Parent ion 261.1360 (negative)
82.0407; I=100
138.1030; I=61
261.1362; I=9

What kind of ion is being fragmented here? [M-H]-
Formula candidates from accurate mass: C13H18N4O2 (+1.1 ppm), C11H23N2O3P (-5.2 ppm), C12H23ClN2O2 (-5.8 ppm), C8H18F4N4O (+6.1 ppm), C12H22O6 (+6.2 ppm); 8 CHNOPSFCl formulas within 10 ppm
Which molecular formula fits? C13H18N4O2
Exercise: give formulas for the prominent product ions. 138.1030 C7H12N3-, 82.0407 C3H4N3-
Compound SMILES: CCC(C)n1nccc1NC(=O)NCc1ccoc1
Name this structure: 3-[1-(butan-2-yl)-1H-pyrazol-5-yl]-1-[(furan-3-yl)methyl]urea
Instrument: Bruker timsTOF Pro 2
Collision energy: 20/40/60 eV combined
CCS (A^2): 174.3
